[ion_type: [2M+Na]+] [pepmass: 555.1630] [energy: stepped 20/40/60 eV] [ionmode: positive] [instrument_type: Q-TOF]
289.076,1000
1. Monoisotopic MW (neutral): 266.0867
2. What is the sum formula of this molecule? C13H12F2N2O2
